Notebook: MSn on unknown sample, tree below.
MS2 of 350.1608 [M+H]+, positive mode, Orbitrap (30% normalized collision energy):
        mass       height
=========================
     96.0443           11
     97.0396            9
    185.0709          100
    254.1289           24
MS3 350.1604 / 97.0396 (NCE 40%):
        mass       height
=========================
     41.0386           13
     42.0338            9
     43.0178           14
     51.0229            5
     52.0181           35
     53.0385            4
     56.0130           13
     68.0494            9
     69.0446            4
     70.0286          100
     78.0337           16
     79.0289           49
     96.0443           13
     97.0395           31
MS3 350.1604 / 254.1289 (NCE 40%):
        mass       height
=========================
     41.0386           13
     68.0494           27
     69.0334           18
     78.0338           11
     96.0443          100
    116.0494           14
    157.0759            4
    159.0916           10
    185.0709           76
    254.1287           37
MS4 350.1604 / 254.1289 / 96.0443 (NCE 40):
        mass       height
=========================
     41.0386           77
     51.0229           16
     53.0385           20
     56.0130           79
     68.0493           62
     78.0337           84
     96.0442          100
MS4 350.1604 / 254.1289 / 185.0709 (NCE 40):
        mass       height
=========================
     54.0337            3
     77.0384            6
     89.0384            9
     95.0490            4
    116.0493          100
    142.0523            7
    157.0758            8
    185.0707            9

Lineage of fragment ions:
C19H20N5O2+, minus C15H15N3O gives C4H5N2O+
C19H20N5O2+, minus C4H4N2O gives C15H16N3O+, minus C10H10N2 gives C5H6NO+
C19H20N5O2+, minus C4H4N2O gives C15H16N3O+, minus C4H7N gives C11H9N2O+
1. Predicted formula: C19H19N5O2
2. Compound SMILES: c1(C(=O)N2CCC(Oc3ccncn3)C2)cc(-c2ccccc2)nn1C
